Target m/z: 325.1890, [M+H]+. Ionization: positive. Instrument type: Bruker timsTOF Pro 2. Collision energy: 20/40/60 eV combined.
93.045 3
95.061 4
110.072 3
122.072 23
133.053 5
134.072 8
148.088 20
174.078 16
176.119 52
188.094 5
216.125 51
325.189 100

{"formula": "C16H20N8", "smiles": "n1(C)ncc2c(NC3CCCN(c4ccc(C)nn4)C3)ncnc21"}
